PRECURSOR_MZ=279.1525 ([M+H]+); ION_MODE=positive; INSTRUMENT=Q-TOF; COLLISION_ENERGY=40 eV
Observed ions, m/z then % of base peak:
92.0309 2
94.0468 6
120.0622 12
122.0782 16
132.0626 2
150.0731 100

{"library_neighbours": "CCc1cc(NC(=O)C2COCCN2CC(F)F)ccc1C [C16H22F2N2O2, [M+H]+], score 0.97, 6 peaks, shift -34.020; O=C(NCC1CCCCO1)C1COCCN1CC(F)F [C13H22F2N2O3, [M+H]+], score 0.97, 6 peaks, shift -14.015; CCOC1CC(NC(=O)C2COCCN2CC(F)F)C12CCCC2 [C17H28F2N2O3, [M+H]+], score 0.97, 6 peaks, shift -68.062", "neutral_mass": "278.1442", "formula": "C12H20F2N2O3", "rdbe": "3", "smiles": "CC1(O)CC(NC(=O)C2COCCN2CC(F)F)C1"}
